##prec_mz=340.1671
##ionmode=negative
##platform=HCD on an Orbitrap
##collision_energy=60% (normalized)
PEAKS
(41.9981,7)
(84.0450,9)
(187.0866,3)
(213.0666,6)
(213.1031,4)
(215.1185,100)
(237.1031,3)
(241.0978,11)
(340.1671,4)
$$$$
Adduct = [M-H]-
Precursor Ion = C19H22N3O3-
Formula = C19H23N3O3
Rdbe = 10
Class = Amino acids, peptides, and analogues
Smiles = Cc1oc2nc3c(c(NC(=O)CN4CCCC4=O)c2c1C)CCCC3
Name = Coluracetam
